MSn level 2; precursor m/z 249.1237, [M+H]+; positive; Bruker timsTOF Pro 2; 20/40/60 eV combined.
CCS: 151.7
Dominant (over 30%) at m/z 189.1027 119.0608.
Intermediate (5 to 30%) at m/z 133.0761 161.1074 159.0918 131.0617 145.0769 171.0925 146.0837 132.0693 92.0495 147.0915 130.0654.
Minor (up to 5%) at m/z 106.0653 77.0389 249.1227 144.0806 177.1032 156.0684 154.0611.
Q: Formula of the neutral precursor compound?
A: C13H16N2O3
Q: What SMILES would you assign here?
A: COCC(=O)Nc1ccccc1N1CCCC1=O
